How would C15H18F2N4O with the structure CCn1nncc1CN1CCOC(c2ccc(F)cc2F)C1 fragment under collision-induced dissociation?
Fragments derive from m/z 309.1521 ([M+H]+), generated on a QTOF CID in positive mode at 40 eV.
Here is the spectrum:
182.078	100.0 (C10H10F2N+)
212.089	83.2 (C11H12F2NO+)
127.036	42.0 (C7H5F2+)
141.052	29.4 (C8H7F2+)
154.047	20.9 (C8H6F2N+)
153.046	13.8
121.045	11.7 (C8H6F+)
98.072	9.8 (C4H8N3+)
165.051	5.6 (C10H7F2+)
101.039	3.8 (C8H5+)
162.072	3.8
110.072	3.6 (C5H8N3+)
167.054	3.5 (C9H7F2N+)
166.048	3.1 (C9H6F2N+)
135.061	3.0 (C9H8F+)
155.067	2.9 (C9H9F2+)
145.045	2.8 (C10H6F+)
180.063	2.6 (C10H8F2N+)
82.040	2.4 (C3H4N3+)
164.044	2.0 (C10H6F2+)
Ion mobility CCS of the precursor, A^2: 171.8
